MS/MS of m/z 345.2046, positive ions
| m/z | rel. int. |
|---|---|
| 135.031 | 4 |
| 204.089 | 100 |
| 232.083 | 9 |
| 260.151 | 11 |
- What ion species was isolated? [M+H]+
- Candidate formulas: C22H29FS (-0.2 ppm), C11H30Cl2N8 (+0.8 ppm), C11H26F2N6O4 (-3.0 ppm), C17H24N6O2 (+3.6 ppm), C13H29FN2O7 (+4.2 ppm); 35 CHNOPSFCl formulas within 10 ppm
- Top-ranked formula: C17H24N6O2
- Give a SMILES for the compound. CC(C)(C)n1ncc2c(=O)[nH]c(N3CCCC3C(=O)NC3CC3)nc21
- Name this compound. 1-{1-tert-butyl-4-oxo-1H,4H,5H-pyrazolo[3,4-d]pyrimidin-6-yl}-N-cyclopropylpyrrolidine-2-carboxamide
- Which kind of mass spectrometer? Bruker timsTOF Pro 2
- CE: 40 eV
- Collision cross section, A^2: 183.8
